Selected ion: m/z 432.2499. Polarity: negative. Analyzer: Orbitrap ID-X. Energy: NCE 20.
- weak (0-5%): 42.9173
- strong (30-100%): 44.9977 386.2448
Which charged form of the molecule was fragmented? [M+HCOO]-
What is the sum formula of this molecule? C22H33N3O3
Molecular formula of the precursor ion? C23H34N3O5-
List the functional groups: amide; lactam; secondary amine; benzene ring; piperidine; morpholine
Annotation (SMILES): CC1OCC(=O)N(Cc2ccccc2)C1C(=O)NC1CC(C)(C)NC(C)(C)C1
